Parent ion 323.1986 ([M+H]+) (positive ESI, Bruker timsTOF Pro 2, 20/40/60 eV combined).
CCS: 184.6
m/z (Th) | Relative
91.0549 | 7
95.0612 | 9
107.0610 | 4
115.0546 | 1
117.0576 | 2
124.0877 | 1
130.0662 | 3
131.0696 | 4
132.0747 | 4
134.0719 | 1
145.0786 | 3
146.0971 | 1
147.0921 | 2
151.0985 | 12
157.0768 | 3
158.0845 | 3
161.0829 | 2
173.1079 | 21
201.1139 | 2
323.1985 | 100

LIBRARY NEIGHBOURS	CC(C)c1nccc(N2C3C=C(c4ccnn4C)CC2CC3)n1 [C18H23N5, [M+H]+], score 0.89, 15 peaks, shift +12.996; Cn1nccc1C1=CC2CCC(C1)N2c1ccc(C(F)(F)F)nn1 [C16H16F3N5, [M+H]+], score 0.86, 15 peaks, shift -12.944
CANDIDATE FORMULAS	C16H31ClO4 (+0.7 ppm), C20H25F3 (+1.5 ppm), C18H22N6 (+2.3 ppm), C10H23F5N6 (+2.8 ppm); 25 CHNOPSFCl formulas within 10 ppm
FORMULA	C18H22N6
FRAGMENTS	173.1079 C11H13N2+, 151.0985 C7H11N4+, 91.0549 C7H7+
GROUPS	pyrrolidine; pyrazole; pyrimidine
SMILES	Cn1nccc1C1=CC2CCC(C1)N2c1cc(NC2CC2)ncn1
